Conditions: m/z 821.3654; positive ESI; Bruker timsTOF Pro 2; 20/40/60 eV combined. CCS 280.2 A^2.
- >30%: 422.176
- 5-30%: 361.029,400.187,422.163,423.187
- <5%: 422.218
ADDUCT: [2M+Na]+
FORMULA: C21H23F2N5O
